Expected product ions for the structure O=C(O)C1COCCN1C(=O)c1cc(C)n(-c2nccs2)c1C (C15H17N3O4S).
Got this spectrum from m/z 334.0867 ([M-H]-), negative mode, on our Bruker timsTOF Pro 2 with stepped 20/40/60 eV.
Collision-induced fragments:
over 30%: 177.049 [C9H9N2S-]; 221.039 | 5 to 30%: 119.061 [C7H7N2-]; 162.026 [C8H6N2S-]; 334.088 [C15H16N3O4S-] | up to 5%: 145.077 [C9H9N2-]; 161.017 [C8H5N2S-]; 290.097 [C14H16N3O2S-]
CCS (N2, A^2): 182.6
